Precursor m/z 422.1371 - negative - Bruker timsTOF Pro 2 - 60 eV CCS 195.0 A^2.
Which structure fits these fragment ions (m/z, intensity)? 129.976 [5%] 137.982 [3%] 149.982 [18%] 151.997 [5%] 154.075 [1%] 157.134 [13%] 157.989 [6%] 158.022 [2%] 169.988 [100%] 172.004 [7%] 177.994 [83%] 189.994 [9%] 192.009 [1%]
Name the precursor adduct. [M+HCOO]-
Calc. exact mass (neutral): 377.1385
The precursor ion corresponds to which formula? C17H23F3N3O4S-
Determine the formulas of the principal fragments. 177.994 C6H3F3NS-; 169.988 C7H2F2NS-; 149.982 C7HFNS-
Formula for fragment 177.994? C6H3F3NS-
Proposed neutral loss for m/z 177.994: C11H20N2O4
Based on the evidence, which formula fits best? C16H22F3N3O2S
What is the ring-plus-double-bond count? 6
List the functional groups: amide, thioether, pyridine, trifluoromethyl
Predicted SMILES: CCN(CC(=O)NC(C)(C)C)C(=O)CSc1ccc(C(F)(F)F)cn1
